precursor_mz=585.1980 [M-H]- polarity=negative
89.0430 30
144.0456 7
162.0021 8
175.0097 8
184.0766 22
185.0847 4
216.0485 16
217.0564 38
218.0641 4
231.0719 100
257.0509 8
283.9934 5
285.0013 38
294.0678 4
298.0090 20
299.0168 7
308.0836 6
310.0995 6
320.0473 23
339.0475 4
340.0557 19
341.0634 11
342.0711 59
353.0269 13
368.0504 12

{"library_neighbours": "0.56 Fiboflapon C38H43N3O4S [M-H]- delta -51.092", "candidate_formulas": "C34H35ClN2O3S (-0.7 ppm), C21H34ClF3N8O4S (-2.0 ppm), C18H38N2O19 (-2.7 ppm); 351 CHNOPSFCl formulas within 5 ppm", "formula": "C34H35ClN2O3S", "fragments": "342.0711 C19H17ClNOS-, 340.0557 C19H15ClNOS-, 310.0995 C19H17ClNO-, 308.0836 C19H15ClNO-, 89.0430 C4H9S-", "rdbe": "18", "class": "Quinolines and derivatives", "smiles": "C(c1ccc(Cl)cc1)n1c(CC(C)(C)C(=O)O)c(SC(C)(C)C)c2cc(OCc3ccc4ccccc4n3)ccc21", "name": "Quiflapon", "instrument": "Orbitrap ID-X", "collision_energy": "60% (normalized)"}
